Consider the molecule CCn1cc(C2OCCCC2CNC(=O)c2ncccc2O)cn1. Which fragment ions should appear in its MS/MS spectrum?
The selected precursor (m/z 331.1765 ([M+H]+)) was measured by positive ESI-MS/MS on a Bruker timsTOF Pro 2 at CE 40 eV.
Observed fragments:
{"moz": [94.030, 94.066, 97.066, 97.077, 107.061, 109.077, 121.077, 122.025, 122.097, 132.082, 147.093, 149.108, 151.051, 175.124, 181.135, 193.135],
 "intensity": [0.14, 0.13, 0.08, 0.06, 0.09, 0.25, 0.14, 0.35, 0.06, 0.07, 0.10, 1.00, 0.23, 0.14, 0.27, 0.31],
 "assignment": ["C5H4NO+", "C6H8N+", "C6H9O+", "C5H9N2+", "C6H7N2+", "C6H9N2+", "C7H9N2+", "C6H4NO2+", "", "C9H10N+", "C9H11N2+", "C9H13N2+", "C7H7N2O2+", "C11H15N2+", "C10H17N2O+", "C11H17N2O+"]}
